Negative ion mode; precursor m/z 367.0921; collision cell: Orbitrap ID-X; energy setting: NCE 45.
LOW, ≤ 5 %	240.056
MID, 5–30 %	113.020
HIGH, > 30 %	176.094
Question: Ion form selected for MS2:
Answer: [M-H]-
Question: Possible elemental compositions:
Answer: C12H13FN8O5 (+0.2 ppm), C14H22ClF5OS (-1.7 ppm), C17H18F2N2O3S (-3.4 ppm); 68 CHNOPSFCl formulas within 5 ppm
Question: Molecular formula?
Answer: C17H18F2N2O3S
Question: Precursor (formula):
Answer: C17H17F2N2O3S-
Question: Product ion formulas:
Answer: 113.020 C6H3F2-
Question: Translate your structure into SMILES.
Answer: CN(C)C(=O)Cc1ccc(NS(=O)(=O)Cc2cc(F)cc(F)c2)cc1
